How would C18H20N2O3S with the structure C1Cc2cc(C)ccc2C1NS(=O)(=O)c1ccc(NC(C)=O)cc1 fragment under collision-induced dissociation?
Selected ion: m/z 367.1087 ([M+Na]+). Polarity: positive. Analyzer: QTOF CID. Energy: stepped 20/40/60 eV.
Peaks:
|mz|intensity|label|
|:---|:---|:---|
|91.055|17|C7H7+|
|98.099|2||
|116.062|5|C9H8+|
|131.085|47|C10H11+|
|157.133|3||
|175.037|3||
|237.030|100|C8H10N2NaO3S+|
|238.039|2||
|367.111|69|C18H20N2NaO3S+|
